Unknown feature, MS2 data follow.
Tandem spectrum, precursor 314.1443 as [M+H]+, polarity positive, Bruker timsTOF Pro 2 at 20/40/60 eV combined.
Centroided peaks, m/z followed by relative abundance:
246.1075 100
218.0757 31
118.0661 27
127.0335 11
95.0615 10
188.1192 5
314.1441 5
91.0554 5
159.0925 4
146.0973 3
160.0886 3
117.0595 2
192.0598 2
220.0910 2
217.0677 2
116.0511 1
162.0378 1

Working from [M+H]+: M = 314.1443 - 1.0073 = 313.1370 Da.
Mass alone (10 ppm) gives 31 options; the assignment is C16H19N5S, error +2.9 ppm, RDBE 10.
Sub-formulas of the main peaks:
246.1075 C13H16N3S+, loss of C3H4N2
218.0757 C11H12N3S+, loss of C5H8N2
188.1192 C11H14N3+, loss of C5H6N2S
160.0886 C9H10N3+, loss of C7H10N2S
127.0335 C5H7N2S+, loss of C11H13N3
95.0615 C5H7N2+, loss of C11H13N3S
91.0554 C7H7+, loss of C9H13N5S
Which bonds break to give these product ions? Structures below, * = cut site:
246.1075 *CCSc1nnc(-c2ccc(C)cc2)n1CC
218.0757 *Sc1nnc(-c2ccc(C)cc2)n1CC
188.1192 *c1nnc(-c2ccc(C)cc2)n1CC
160.0886 *c1nnc(-c2ccc(C)cc2)n1*
Answer: C16H19N5S, CCn1c(SCCn2ccnc2)nnc1-c1ccc(C)cc1
